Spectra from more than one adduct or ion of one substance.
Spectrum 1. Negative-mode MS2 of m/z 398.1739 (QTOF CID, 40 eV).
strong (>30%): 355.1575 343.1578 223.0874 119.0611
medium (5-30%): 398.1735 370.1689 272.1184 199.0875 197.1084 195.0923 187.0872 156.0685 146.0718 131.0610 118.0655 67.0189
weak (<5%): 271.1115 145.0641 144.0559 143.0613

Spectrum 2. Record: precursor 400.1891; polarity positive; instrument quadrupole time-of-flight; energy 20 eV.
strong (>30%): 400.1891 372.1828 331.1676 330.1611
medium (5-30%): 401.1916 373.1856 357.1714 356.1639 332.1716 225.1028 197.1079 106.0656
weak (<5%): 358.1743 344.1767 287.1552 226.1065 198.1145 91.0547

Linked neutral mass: 399.1812 from 398.1739 as [M-H]-; 399.1818 from 400.1891 as [M+H]+
Formula	C22H21N7O
Fragments	from the [M+H]+ precursor, 356.1639 C20H18N7+, 330.1611 C21H20N3O+, 225.1028 C14H13N2O+, 197.1079 C13H13N2+, 106.0656 C7H8N+
Smiles	O=C(Nc1ccc(Cc2nnn[nH]2)cc1)C1CCn2c(cnc2-c2ccccc2)C1
